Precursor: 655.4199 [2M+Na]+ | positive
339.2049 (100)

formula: C19H28N2O2
precursor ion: C38H56N4NaO4+
fragments: 339.2049 C19H28N2NaO2+
instrument: Bruker timsTOF Pro 2
collision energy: 40 eV
ccs: 256.0
